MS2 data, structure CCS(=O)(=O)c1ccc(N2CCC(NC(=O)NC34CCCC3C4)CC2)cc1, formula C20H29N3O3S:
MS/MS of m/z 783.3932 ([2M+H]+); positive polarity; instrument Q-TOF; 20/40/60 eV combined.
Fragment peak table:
'81.0691': 24 C6H9+, '98.0966': 396 C6H12N+, '252.1146': 29, '295.1108': 491 C14H19N2O3S+, '392.2000': 1000 C20H30N3O3S+
Collision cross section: 264.5
